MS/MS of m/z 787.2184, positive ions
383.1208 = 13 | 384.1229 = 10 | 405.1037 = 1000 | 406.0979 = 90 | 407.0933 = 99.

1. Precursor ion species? [2M+Na]+
2. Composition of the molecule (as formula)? C16H22N4O3S2
3. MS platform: Bruker timsTOF Pro 2
4. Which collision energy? 40 eV
5. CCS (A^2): 274.7
